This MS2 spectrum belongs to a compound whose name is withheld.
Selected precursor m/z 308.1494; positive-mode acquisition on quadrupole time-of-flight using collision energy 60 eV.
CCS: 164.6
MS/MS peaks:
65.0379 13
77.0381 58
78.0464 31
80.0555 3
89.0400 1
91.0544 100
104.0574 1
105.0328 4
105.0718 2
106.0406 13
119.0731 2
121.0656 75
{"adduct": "[M+H]+", "formula": "C16H21NO5", "smiles": "COc1cccc(COC(C)C(=O)N2CCCC2C(=O)O)c1", "name": "(2R)-1-{2-[(3-methoxyphenyl)methoxy]propanoyl}pyrrolidine-2-carboxylic acid"}
